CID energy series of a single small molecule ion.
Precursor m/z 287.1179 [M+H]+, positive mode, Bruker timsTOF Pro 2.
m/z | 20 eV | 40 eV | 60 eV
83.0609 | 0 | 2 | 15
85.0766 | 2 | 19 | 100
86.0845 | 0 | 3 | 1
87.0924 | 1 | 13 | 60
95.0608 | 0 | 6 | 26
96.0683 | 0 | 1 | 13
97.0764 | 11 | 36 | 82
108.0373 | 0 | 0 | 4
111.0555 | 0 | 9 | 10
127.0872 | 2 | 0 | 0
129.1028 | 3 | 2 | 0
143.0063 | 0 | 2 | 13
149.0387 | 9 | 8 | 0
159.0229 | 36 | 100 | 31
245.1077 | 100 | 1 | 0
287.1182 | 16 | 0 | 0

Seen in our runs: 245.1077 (C9H17N4O2S+) tops the low-energy scan, 85.0766 (C4H9N2+) tops the high-energy scan.
- Molecular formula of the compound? C11H18N4O3S
- SMILES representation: CC(=O)N1CCN(S(=O)(=O)c2c(C)n[nH]c2C)CC1
